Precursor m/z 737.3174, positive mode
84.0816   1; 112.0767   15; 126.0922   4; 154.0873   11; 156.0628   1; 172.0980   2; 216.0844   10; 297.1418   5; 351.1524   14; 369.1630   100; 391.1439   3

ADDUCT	[2M+H]+
FORMULA	C18H22F2N2O4
PRECURSOR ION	C36H45F4N4O8+
FRAGMENTS	126.0922 C7H12NO+, 112.0767 C6H10NO+
GROUPS	carboxylic acid, amide, benzene ring, piperidine, aryl fluoride
SMILES	CC(=O)N1CCC(C(=O)N(CCC(=O)O)Cc2cccc(F)c2F)CC1
INSTRUMENT	Bruker timsTOF Pro 2
COLLISION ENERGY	20/40/60 eV combined
CCS	258.6
